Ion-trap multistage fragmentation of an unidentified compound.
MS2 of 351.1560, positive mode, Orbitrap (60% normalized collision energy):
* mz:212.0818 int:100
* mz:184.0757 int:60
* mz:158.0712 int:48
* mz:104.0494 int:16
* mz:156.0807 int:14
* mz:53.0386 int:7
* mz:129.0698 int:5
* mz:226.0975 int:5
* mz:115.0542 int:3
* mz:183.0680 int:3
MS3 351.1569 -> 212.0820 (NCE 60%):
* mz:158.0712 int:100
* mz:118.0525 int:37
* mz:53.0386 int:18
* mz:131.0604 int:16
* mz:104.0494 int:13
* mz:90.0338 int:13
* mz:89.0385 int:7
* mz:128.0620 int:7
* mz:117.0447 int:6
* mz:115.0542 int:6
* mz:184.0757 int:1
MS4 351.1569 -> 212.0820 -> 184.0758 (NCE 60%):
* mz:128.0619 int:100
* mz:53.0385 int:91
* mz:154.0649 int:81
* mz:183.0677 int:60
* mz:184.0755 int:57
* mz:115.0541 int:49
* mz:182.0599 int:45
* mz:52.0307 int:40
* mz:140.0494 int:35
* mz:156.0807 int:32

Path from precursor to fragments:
C18H19N6O2+ -(C6H9N3O)-> C12H10N3O+ -(N2)-> C12H10NO+
adduct	[M+H]+
formula	C18H18N6O2
smiles	c12nc(C)c(CCC(=O)Nc3cnn(C)c3)c(=O)n1[nH]c1ccccc12
name	EiM08-38283
